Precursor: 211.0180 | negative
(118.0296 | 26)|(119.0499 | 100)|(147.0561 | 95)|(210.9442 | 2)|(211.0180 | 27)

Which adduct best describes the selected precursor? [M-H]-. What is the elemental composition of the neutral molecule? C8H8N2O3S. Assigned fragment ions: 118.0296 C7H4NO-. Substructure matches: sulfonamide; benzene ring. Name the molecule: zonisamide. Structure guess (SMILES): NS(=O)(=O)Cc1noc2ccccc12. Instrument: Orbitrap ID-X. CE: NCE 15.
